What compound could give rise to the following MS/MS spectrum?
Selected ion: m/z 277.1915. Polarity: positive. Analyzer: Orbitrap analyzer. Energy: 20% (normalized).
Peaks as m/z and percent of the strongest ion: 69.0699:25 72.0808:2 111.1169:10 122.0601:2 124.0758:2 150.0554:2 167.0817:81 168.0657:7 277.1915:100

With [M+H]+ as the ion type, we get M = 277.1915 - 1.0073 = 276.1842.
Against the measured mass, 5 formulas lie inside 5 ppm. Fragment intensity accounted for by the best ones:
C9H24N8S -0.9 ppm, 29%
C16H24N2O2 +1.6 ppm, 94%
C11H25ClN6 +4.7 ppm, 28%
Under C16H24N2O2, m/z 124.0758 reads as C7H10NO+; under C9H24N8S it has no valid formula.
Fragment-based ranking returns C16H24N2O2; error = +1.6 ppm, RDBE = 6.
Interpretation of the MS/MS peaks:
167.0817 C8H11N2O2+, loss of C8H14
111.1169 C8H15+, loss of C8H10N2O2
69.0699 C5H9+, loss of C11H16N2O2
Solution: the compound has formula C16H24N2O2 and SMILES CC1CCCCC1CNC(=O)c1noc2c1CCCC2.
